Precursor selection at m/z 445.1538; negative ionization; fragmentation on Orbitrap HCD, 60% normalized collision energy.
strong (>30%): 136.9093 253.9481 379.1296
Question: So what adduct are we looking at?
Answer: [M+Cl]-
Question: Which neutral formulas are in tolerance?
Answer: C23H26N2O5 (+0.6 ppm), C11H29F2N6O6P (-2.5 ppm), C14H25F3N8OS (+4.8 ppm); 60 CHNOPSFCl formulas within 5 ppm
Question: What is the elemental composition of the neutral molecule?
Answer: C23H26N2O5
Question: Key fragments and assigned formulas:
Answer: 379.1296 C21H19N2O5-
Question: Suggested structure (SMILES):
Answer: COc1cc(C(=O)Nc2ccc3c(c2)N(C(=O)C2CC2)CCC3)cc(OC)c1OC
